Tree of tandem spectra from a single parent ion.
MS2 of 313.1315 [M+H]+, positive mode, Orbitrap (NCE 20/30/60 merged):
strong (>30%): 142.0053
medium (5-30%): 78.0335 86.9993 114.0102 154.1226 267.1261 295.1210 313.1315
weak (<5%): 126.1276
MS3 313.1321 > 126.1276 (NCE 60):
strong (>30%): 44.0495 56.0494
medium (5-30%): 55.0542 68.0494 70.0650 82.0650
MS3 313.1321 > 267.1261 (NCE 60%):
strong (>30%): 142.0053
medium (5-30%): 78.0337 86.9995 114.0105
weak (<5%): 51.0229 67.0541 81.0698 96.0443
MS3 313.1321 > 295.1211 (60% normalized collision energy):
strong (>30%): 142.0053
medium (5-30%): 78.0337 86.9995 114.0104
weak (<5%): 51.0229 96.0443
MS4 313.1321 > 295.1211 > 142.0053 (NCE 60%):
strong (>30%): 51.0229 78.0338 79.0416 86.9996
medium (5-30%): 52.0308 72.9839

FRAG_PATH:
C15H22ClN2O3+ -(C7H6ClNO3)-> C8H16N+
C15H22ClN2O3+ -(CH2O2)-> C14H20ClN2O+
C15H22ClN2O3+ -(H2O)-> C15H20ClN2O2+ -(C9H15NO)-> C6H5ClNO+
Write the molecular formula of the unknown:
C15H21ClN2O3
Elucidated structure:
Cn1cc(Cl)cc1C(=O)N1CCCC(C(C)(C)C(=O)O)C1
